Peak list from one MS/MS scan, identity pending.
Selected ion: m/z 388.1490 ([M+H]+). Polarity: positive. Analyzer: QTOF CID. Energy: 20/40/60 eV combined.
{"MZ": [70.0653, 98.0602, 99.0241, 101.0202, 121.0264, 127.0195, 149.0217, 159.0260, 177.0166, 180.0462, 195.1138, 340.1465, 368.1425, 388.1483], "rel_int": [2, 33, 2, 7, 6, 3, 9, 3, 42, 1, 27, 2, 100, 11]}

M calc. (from [M+H]+): 388.1490 - 1.0073 = 387.1417 Da
Elemental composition C17H20F3N3O4 (+2.9 ppm, RDBE 8), picked from 109 formulas within 10 ppm.
Product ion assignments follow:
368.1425 C17H20F2N3O4+, loss of hydrogen fluoride (FH)
177.0166 C7H4F3O2+, loss of C10H17N3O2
149.0217 C6H4F3O+, loss of C11H17N3O3
121.0264 C5H4F3+, loss of C12H17N3O4
101.0202 C5H3F2+, loss of C12H18FN3O4
98.0602 C5H8NO+, loss of C12H13F3N2O3
Observed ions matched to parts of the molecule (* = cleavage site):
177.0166 *C(=O)c1cc(C)oc1C(F)(F)F
149.0217 *c1cc(C)oc1C(F)(F)F
98.0602 *C(=O)N1CCCC1
Structure: Cc1cc(C(=O)N2CCN(C(=O)C(=O)N3CCCC3)CC2)c(C(F)(F)F)o1 (C17H20F3N3O4).
